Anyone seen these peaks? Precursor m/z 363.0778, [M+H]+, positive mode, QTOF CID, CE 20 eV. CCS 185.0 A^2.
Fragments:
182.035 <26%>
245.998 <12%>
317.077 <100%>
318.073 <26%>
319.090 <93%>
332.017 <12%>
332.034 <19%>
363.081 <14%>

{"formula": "C14H19ClN2O5S", "smiles": "CCCC(NS(=O)(=O)c1cc(C(=O)NC)cc(Cl)c1C)C(=O)O"}
